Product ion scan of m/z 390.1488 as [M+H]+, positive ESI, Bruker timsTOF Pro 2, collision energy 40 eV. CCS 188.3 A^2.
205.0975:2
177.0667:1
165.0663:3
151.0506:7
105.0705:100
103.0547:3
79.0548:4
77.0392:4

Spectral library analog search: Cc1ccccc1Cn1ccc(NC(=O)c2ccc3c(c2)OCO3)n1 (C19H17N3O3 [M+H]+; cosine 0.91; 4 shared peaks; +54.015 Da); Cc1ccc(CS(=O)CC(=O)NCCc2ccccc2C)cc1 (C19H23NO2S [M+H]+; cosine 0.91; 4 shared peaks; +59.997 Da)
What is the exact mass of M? 389.1409
Candidate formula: C19H23N3O4S
The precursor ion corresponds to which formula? C19H24N3O4S+
Total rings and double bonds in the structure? 10
Library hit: 6-{4-[(2-methylphenyl)methanesulfonamido]piperidin-1-yl}pyridine-3-carboxylic acid
Structure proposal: Cc1ccccc1CS(=O)(=O)NC1CCN(c2ccc(C(=O)O)cn2)CC1
